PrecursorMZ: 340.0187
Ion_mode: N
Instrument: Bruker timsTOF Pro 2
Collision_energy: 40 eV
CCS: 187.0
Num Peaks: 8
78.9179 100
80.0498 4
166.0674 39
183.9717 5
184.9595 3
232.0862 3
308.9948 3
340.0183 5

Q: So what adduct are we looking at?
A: [M-H]-
Q: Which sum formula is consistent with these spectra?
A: C14H16BrNO4
Q: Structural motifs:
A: carboxylic acid; amide; methoxy; benzene ring; piperidine; aryl bromide
Q: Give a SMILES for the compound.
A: N1(C(=O)c2ccc(Br)cc2OC)CCC(C(=O)O)CC1
Q: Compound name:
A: 1-(4-bromo-2-methoxybenzoyl)piperidine-4-carboxylic acid
